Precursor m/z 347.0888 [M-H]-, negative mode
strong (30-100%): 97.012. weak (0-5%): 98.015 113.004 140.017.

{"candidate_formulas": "C17H20N2O2S2 (-1.6 ppm), C10H22Cl2N4O5 (-1.9 ppm), C9H13F5N6O3 (-2.5 ppm); 108 CHNOPSFCl formulas within 10 ppm", "formula": "C17H20N2O2S2", "fragments": "97.012 C5H5S-", "smiles": "Cc1cscc1C(=O)NCC(NC(=O)c1cscc1C)C1CC1", "instrument": "Bruker timsTOF Pro 2", "collision_energy": "60 eV", "ccs": "185.0"}
